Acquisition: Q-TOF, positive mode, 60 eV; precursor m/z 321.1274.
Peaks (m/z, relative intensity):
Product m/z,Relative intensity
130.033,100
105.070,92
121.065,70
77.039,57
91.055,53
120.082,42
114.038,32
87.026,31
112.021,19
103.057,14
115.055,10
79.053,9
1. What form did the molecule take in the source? [M+H]+
2. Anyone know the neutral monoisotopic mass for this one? 320.1195
3. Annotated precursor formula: C16H21N2O3S+
4. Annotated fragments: 130.033 C5H8NOS+, 121.065 C8H9O+, 120.082 C8H10N+, 114.038 C5H8NS+, 112.021 C5H6NS+, 105.070 C8H9+, 91.055 C7H7+, 77.039 C6H5+
5. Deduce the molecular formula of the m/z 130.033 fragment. C5H8NOS+
6. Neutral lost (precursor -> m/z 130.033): C11H13NO2
7. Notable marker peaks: 91.055 = benzyl/tropylium, 77.039 = phenyl
8. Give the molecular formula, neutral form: C16H20N2O3S
9. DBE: 8
10. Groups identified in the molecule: amide; alcohol; benzene ring; thiazole
11. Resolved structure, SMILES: Cc1sc(=O)n(CCC(=O)NCc2cccc(CO)c2)c1C
12. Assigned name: 3-(4,5-dimethyl-2-oxo-2,3-dihydro-1,3-thiazol-3-yl)-N-{[3-(hydroxymethyl)phenyl]methyl}propanamide
